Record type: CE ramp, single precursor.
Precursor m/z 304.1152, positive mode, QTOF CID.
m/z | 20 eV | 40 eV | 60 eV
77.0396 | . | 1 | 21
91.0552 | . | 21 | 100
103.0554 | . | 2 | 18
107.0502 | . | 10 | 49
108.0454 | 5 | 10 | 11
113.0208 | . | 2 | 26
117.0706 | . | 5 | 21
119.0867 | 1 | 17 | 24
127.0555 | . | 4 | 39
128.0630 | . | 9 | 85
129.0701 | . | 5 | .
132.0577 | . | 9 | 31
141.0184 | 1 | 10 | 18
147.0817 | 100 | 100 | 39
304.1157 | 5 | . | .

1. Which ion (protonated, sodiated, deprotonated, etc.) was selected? [M+H]+
2. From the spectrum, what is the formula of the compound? C17H15F2NO2
3. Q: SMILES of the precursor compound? O=C(NCCc1ccc2c(c1)CCO2)c1cccc(F)c1F
